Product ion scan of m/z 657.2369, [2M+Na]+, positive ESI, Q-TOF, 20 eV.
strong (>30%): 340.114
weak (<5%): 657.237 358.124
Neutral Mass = 317.1239
Formula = C15H18F3NO3
